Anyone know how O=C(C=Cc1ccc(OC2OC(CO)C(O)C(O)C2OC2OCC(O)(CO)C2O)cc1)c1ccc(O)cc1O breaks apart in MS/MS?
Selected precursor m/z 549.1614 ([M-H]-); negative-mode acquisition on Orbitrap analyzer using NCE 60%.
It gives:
91.018,16 (C6H3O-); 119.050,100 (C8H7O-); 135.008,96 (C7H3O3-); 148.016,11; 153.019,70 (C7H5O4-); 254.057,3 (C15H10O4-); 255.066,55 (C15H11O4-)
